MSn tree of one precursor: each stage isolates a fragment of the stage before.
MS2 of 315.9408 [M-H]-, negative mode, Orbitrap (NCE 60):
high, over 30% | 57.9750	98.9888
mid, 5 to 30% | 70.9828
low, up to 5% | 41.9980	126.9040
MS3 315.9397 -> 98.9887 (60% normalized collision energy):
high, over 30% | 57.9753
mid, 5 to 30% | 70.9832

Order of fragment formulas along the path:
C9H7IN3S- -(C7H6I)-> C2HN3S-
Formula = C9H8IN3S
Smiles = Ic1ccc(CSc2ncn[nH]2)cc1
